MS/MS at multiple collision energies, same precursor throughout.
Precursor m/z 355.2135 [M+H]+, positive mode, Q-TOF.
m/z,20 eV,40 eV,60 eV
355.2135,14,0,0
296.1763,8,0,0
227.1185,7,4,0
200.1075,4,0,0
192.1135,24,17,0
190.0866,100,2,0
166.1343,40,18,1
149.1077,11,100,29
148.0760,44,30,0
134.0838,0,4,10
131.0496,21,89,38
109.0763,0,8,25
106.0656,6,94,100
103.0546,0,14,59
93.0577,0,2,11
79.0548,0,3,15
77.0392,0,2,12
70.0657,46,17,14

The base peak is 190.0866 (C11H12NO2+) when the collision energy is low and 106.0656 (C7H8N+) when it is high.
Peak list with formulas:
192.1135 C10H14N3O+; 190.0866 C11H12NO2+; 166.1343 C9H16N3+; 149.1077 C9H13N2+; 148.0760 C9H10NO+; 134.0838 C8H10N2+; 131.0496 C9H7O+; 109.0763 C6H9N2+
Molecular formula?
C20H26N4O2
Canonical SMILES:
CC(=O)NC(CC(=O)N1CCCC1c1c(C)n[nH]c1C)c1ccccc1
Compound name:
N-{3-[2-(3,5-dimethyl-1H-pyrazol-4-yl)pyrrolidin-1-yl]-3-oxo-1-phenylpropyl}acetamide
